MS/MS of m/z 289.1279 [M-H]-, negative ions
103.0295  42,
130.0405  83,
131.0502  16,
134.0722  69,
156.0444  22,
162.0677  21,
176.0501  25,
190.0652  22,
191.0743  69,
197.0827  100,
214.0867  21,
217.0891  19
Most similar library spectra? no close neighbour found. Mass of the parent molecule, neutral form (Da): 290.1354. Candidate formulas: C12H17F3N4O (-0.9 ppm), C11H21F3O5 (+3.7 ppm), C9H18N6O5 (+4.5 ppm), C9H19ClN8O (-6.4 ppm), C14H20F2O4 (+7.6 ppm); 23 CHNOPSFCl formulas within 10 ppm. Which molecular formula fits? C12H17F3N4O. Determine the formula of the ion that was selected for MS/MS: C12H16F3N4O-. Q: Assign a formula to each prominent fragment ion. 217.0891 C11H10FN4-, 191.0743 C9H8FN4-, 162.0677 C8H8N3O-, 134.0722 C7H8N3-, 130.0405 C7H4N3-, 103.0295 C6H3N2-. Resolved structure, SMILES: COC1CC(c2nc(C3CC3)n[nH]2)N(CC(F)(F)F)C1. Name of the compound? 3-cyclopropyl-5-[(2S,4R)-4-methoxy-1-(2,2,2-trifluoroethyl)pyrrolidin-2-yl]-1H-1,2,4-triazole. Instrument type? Bruker timsTOF Pro 2. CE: 40 eV. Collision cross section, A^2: 178.1.
